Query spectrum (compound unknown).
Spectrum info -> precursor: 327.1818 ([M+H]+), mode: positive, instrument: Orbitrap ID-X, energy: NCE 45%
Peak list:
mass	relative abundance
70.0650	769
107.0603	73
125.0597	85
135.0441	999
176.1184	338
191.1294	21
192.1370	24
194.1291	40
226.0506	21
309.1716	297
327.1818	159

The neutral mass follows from [M+H]+ as 327.1818 - 1.0073 = 326.1745 Da.
Candidates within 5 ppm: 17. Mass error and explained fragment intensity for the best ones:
C10H24ClFN8O -0.1 ppm, 78%
C18H22N4O2 +0.8 ppm, 99%
C15H23FN4O3 -2.7 ppm, 99%
C16H27N2O3P -4.3 ppm, 83%
C17H27ClN2O2 -4.9 ppm, 84%
Tie-break: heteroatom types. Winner C18H22N4O2 (+0.8 ppm, RDBE 10); runner-up C15H23FN4O3 needs more element kinds.
So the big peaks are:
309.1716 C18H21N4O+, loss of water (H2O)
125.0597 C7H9O2+, loss of C11H14N4
70.0650 C4H8N+, loss of C14H15N3O2
Pieces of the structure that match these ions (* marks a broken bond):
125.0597 *CCC1(CC*)OCCO1
We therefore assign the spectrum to Cc1cccc(-c2nnc(C)c(N3CCC4(CC3)OCCO4)n2)c1, a compound of formula C18H22N4O2.
Structural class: Azaspirodecane derivatives
